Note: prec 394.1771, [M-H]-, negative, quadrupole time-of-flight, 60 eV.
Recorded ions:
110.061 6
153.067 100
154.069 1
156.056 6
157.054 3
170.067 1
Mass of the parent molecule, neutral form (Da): 395.1845
Which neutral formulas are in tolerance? C22H25N3O4 (-0.3 ppm), C18H29N5OS2 (+7.7 ppm), C14H27ClF5N5 (-7.9 ppm), C23H23F2N3O (+8.7 ppm), C16H31FN3O3PS (+9.1 ppm); 80 CHNOPSFCl formulas within 10 ppm
Composition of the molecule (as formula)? C22H25N3O4
Which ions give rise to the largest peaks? 153.067 C7H9N2O2-, 110.061 C6H8NO-
Enter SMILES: O=C(CCCN1C(=O)NC2(CCCC2)C1=O)NC(c1ccccc1)c1ccco1
Which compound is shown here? 4-{2,4-dioxo-1,3-diazaspiro[4.4]nonan-3-yl}-N-[(furan-2-yl)(phenyl)methyl]butanamide
